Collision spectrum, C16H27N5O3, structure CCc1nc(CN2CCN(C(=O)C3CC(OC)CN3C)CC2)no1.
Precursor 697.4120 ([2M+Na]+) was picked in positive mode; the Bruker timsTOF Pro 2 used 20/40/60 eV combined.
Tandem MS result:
82.066  0.021 C5H8N+; 114.092  0.261 C6H12NO+; 240.172  0.131; 304.174  0.029 C13H23N5NaO2+; 360.201  1.000 C16H27N5NaO3+; 697.413  0.060
CCS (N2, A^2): 270.2
